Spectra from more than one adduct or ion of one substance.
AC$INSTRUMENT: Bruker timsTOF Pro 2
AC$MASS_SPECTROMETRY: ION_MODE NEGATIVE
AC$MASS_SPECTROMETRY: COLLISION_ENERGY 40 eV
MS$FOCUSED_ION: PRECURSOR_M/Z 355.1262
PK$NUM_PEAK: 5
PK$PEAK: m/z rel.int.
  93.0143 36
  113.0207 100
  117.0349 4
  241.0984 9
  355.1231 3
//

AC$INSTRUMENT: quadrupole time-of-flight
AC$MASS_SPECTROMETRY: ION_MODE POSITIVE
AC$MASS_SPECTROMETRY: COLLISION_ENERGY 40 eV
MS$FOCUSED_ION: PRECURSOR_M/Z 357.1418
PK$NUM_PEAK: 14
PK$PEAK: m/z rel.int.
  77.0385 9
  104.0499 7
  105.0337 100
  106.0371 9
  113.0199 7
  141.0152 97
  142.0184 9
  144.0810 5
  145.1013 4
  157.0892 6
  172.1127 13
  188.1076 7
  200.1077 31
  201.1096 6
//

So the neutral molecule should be 356.1335 from 355.1262 as [M-H]-, 356.1345 from 357.1418 as [M+H]+.
Formula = C20H18F2N2O2
Fragments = from the [M+H]+ precursor, 141.0152 C7H3F2O+, 113.0199 C6H3F2+, 105.0337 C7H5O+, 104.0499 C7H6N+, 77.0385 C6H5+
Smiles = CC(C)(CNC(=O)c1cc(F)cc(F)c1)c1coc(-c2ccccc2)n1
Name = 3,5-difluoro-N-[2-methyl-2-(2-phenyl-1,3-oxazol-4-yl)propyl]benzamide
